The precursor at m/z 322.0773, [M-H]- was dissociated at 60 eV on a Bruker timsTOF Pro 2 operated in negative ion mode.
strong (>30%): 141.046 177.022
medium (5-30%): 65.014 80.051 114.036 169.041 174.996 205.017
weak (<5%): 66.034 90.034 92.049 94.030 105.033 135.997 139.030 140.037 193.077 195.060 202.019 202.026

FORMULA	C15H15ClFN3O2
NAME	[(2S,4S)-1-[5-(2-chlorophenyl)-1H-pyrazole-3-carbonyl]-4-fluoropyrrolidin-2-yl]methanol
SMILES	O=C(c1cc(-c2ccccc2Cl)[nH]n1)N1CC(F)CC1CO
